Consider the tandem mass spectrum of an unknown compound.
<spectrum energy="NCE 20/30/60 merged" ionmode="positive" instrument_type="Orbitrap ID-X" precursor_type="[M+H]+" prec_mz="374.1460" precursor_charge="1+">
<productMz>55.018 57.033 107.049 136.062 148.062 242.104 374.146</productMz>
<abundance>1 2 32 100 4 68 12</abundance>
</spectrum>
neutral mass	373.1386
precursor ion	C17H20N5O5+
fragments	242.104 C12H12N5O+; 148.062 C6H6N5+; 136.062 C5H6N5+; 107.049 C7H7O+
neutral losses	C5H8O4 (an anhydropentose) to 242.104
diagnostic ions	136.062 = protonated adenine, 107.049 = hydroxybenzyl
formula	C17H19N5O5
rdbe	11
class	Nucleosides, nucleotides, and analogues / Purine nucleosides
np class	Carbohydrates > Nucleosides > Purine nucleos(t)ides
groups	phenol, alcohol, benzene ring, imidazole, pyrimidine
smiles	c1(NCc2ccc(O)cc2)ncnc2c1ncn2C1OC(CO)C(O)C1O
name	N6-(4-Hydroxybenzyl)-adenosine
